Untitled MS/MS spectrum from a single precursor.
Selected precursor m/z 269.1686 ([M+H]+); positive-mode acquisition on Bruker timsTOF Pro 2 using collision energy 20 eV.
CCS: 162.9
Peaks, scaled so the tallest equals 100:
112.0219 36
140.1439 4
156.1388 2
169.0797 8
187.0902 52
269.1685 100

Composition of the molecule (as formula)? C14H24N2OS. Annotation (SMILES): Cc1nc(CN(CC(C)O)C2CCCCC2)cs1.
